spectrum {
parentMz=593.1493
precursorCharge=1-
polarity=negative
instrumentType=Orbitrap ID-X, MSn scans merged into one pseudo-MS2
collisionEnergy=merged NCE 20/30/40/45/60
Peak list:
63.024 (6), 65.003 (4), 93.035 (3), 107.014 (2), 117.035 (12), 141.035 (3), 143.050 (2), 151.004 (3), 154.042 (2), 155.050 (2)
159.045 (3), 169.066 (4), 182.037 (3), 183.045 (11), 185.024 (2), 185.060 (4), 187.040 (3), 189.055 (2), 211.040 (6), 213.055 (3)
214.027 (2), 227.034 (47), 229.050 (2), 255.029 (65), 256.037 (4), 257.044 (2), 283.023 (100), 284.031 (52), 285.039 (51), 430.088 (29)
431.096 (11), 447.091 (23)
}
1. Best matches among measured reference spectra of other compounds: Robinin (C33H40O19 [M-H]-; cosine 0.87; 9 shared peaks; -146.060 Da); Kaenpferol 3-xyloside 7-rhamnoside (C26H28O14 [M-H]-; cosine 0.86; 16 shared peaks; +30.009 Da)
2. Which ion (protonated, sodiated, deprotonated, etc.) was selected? [M-H]-
3. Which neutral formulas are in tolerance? C26H34Cl2F6O2S (+0.8 ppm), C23H31F5O10S (+1.3 ppm), C29H27FN4O7S (-3.2 ppm), C27H30O15 (-3.2 ppm); 446 CHNOPSFCl formulas within 5 ppm
4. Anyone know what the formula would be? C27H30O15
5. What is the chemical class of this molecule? Flavonoid glycosides
6. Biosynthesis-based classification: Shikimates and Phenylpropanoids > Flavonoids
7. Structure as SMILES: OC1C(CO)OC(Oc2c(-c3ccc(O)cc3)oc3cc(OC4OC(C)C(O)C(O)C4O)cc(O)c3c2=O)C(O)C1O
